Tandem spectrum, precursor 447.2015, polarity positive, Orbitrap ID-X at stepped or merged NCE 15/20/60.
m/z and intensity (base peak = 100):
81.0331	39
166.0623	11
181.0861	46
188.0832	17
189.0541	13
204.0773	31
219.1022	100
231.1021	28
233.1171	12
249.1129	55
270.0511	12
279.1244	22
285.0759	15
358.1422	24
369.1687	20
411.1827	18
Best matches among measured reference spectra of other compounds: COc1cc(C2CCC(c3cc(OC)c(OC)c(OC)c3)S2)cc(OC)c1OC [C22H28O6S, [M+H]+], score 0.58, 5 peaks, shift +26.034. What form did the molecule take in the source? [M+H]+. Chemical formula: C24H30O8. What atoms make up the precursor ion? C24H31O8+. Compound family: Lignans, neolignans and related compounds > Furanoid lignans. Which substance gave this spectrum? Yangambin. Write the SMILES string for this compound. c1(C2OCC3C(c4cc(OC)c(OC)c(OC)c4)OCC23)cc(OC)c(OC)c(OC)c1. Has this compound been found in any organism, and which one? Magnolia biondii, Artemisia arborescens and others.
